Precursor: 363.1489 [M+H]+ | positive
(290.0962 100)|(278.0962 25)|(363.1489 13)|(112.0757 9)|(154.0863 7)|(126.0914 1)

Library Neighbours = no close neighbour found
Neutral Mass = 362.1413
Formula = C17H22N4O3S
Fragments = 290.0962 C14H16N3O2S+; 278.0962 C13H16N3O2S+; 112.0757 C6H10NO+
Rdbe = 9
Smiles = CCC(=O)NCc1ccc(-c2noc(C3CCN(C(C)=O)CC3)n2)s1
Name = N-({5-[5-(1-ACETYLPIPERIDIN-4-YL)-1,2,4-OXADIAZOL-3-YL]THIOPHEN-2-YL}METHYL)PROPANAMIDE
Instrument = Orbitrap ID-X
Collision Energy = NCE 20%
